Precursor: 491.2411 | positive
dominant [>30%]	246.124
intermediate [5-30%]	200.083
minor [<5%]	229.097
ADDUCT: [2M+H]+
FORMULA: C13H15N3O2
SMILES: CCOC(=O)c1ccn(-c2cccc(CN)c2)n1
NAME: ethyl 1-[3-(aminomethyl)phenyl]-1H-pyrazole-3-carboxylate
INSTRUMENT: Bruker timsTOF Pro 2
COLLISION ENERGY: 20 eV
CCS: 216.6
